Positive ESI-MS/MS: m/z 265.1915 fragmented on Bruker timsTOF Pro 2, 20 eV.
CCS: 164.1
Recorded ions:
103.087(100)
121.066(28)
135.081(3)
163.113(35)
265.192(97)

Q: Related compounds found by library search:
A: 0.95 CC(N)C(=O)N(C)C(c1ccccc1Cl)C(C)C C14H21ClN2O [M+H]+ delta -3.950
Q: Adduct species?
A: [M+H]+
Q: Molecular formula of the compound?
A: C15H24N2O2
Q: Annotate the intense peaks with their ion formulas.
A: 163.113 C11H15O+; 121.066 C8H9O+; 103.087 C4H11N2O+
Q: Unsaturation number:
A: 5
Q: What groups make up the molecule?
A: amide, methoxy, tertiary amine, benzene ring
Q: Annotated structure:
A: COc1cccc(CC(C)(C)NC(=O)CN(C)C)c1
